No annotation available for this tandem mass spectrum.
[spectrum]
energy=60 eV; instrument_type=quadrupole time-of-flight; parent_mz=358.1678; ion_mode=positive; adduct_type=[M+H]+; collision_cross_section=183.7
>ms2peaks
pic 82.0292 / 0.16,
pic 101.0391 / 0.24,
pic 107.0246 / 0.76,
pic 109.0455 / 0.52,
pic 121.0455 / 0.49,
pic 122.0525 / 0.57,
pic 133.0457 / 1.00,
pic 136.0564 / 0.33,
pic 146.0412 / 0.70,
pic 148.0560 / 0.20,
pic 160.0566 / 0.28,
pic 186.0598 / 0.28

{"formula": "C18H20FN5O2", "smiles": "c1cc(C(CNc2ncnc3onc(C)c23)N2CCOCC2)ccc1F"}
